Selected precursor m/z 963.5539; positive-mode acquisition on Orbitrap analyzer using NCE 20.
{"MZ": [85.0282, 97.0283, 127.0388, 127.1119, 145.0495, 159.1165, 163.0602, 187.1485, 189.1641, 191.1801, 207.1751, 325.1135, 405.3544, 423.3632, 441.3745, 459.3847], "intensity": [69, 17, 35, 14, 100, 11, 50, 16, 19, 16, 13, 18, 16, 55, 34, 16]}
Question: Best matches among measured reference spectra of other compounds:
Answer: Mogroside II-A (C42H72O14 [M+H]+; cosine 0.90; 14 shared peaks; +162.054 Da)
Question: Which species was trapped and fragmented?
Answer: [M+H]+
Question: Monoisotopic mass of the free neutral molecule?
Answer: 962.5450
Question: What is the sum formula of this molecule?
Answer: C48H82O19
Question: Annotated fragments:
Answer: 163.0602 C6H11O5+; 145.0495 C6H9O4+; 85.0282 C4H5O2+
Question: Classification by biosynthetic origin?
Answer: Terpenoids > Triterpenoids
Question: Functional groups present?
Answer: alcohol, glycoside, steroid-type tetracycle
Question: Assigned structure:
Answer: CC(CCC(OC1OC(COC2OC(CO)C(O)C(O)C2O)C(O)C(O)C1O)C(C)(C)O)C1CCC2(C)C3CC=C4C(CCC(OC5OC(CO)C(O)C(O)C5O)C4(C)C)C3(C)C(O)CC12C
Question: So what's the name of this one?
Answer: Mogroside III
